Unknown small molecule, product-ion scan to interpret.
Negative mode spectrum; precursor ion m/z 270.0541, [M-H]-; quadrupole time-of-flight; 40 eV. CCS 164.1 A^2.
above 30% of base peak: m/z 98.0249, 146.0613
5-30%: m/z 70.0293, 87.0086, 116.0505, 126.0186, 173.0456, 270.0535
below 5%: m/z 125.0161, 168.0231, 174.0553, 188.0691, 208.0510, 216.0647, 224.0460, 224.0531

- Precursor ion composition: C12H13ClNO4-
- Major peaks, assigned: 146.0613 C9H8NO-; 126.0186 C5H4NO3-; 98.0249 C4H4NO2-
- formula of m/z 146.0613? C9H8NO-
- Fragment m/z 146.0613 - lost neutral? C3H5ClO3
- What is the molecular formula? C12H14ClNO4
- Which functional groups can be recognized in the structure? carboxylic acid, amide, alcohol, benzene ring, aryl chloride
- SMILES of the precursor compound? Cc1ccc(C(=O)NCC(C)(O)C(=O)O)c(Cl)c1
